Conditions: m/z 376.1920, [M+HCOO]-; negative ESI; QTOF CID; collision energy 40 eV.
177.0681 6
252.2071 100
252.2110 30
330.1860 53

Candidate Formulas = C10H24F3N7O2 (-1.7 ppm), C15H29N3O3S (+2.5 ppm), C12H28ClF2N5O (-3.8 ppm), C15H26FN3O4 (+9.2 ppm); 23 CHNOPSFCl formulas within 10 ppm
Formula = C15H29N3O3S
Fragments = 330.1860 C15H28N3O3S-; 252.2071 C14H26N3O-
Smiles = CS(=O)(=O)N1CCC(CNC(=O)C(N)CC2CCCCC2)C1
Name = 2-amino-3-cyclohexyl-N-[(1-methanesulfonylpyrrolidin-3-yl)methyl]propanamide
